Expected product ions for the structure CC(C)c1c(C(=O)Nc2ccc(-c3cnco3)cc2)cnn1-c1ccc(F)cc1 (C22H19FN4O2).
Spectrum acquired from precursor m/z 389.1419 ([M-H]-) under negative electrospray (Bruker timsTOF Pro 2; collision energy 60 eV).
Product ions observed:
s (>30%): 110.0413
m (5-30%): 90.0340 [C6H4N-] 92.0502 [C6H6N-] 134.0405 158.0482 [C9H6N2O-] 159.0565 [C9H7N2O-] 176.0882 203.0984 [C12H12FN2-]
w (<5%): 104.0506 [C7H6N-] 130.0528 [C8H6N2-] 161.0639 187.0670 [C11H8FN2-]
